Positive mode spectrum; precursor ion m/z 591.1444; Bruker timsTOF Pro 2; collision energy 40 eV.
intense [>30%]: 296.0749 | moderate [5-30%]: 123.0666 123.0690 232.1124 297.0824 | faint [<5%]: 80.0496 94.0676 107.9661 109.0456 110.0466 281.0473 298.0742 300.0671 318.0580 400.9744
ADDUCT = [2M+H]+
NEUTRAL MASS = 295.0678
FORMULA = C14H14FNO3S
FRAGMENTS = 296.0749 C14H15FNO3S+
SMILES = Cn1ccc(CS(=O)(=O)Cc2ccc(F)cc2)cc1=O
